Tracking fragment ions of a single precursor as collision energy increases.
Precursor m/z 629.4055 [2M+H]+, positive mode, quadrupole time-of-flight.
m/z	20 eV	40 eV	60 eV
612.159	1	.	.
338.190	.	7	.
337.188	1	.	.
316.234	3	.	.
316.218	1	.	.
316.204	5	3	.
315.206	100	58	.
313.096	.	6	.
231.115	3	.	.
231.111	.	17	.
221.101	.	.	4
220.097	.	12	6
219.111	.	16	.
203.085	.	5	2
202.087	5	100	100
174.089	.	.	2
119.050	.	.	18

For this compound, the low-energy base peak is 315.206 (C19H27N2O2+) and the high-energy base peak is 202.087 (C12H12NO2+).
1. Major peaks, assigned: 315.206 C19H27N2O2+; 231.111 C13H15N2O2+; 219.111 C12H15N2O2+; 202.087 C12H12NO2+; 119.050 C8H7O+
2. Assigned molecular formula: C19H26N2O2
3. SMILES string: CC(C)C1(CNC(=O)c2cccc(CN3CCCC3=O)c2)CC1
